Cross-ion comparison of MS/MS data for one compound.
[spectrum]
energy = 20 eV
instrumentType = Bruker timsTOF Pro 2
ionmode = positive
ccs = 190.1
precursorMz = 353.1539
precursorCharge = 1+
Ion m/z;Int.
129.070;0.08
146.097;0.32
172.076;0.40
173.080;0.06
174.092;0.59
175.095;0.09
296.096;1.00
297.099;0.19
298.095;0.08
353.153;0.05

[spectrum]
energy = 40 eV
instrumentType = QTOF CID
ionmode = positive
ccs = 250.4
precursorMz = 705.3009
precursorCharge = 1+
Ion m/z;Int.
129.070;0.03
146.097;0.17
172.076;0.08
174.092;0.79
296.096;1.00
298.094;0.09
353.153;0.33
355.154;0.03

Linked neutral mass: 352.1466 from 353.1539 as [M+H]+, 352.1468 from 705.3009 as [2M+H]+
Composition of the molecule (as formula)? C17H24N2O4S
Note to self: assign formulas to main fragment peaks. from the [M+H]+ precursor, 296.096 C14H18NO4S+, 174.092 C11H12NO+, 172.076 C11H10NO+, 146.097 C10H12N+, 129.070 C10H9+
Deduced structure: COCCS(=O)(=O)N(Cc1ccc(C(=O)NC2CC2)cc1)C1CC1
Best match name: N-cyclopropyl-4-[(N-cyclopropyl-2-methoxyethanesulfonamido)methyl]benzamide
